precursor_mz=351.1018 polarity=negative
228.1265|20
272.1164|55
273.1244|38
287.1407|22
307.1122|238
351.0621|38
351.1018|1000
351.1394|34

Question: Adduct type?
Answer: [M-H]-
Question: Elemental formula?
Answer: C16H20N2O5S
Question: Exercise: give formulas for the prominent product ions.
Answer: 307.1122 C15H19N2O3S-, 273.1244 C15H17N2O3-, 272.1164 C15H16N2O3-
Question: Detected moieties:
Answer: carboxylic acid; amide; aniline nitrogen; sulfonamide; benzene ring; piperidine
Question: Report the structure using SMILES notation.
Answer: CS(=O)(=O)N1CCc2cc(C(=O)N3CCCC(C(=O)O)C3)ccc21
Question: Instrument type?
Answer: Orbitrap ID-X
Question: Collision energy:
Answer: NCE 20%
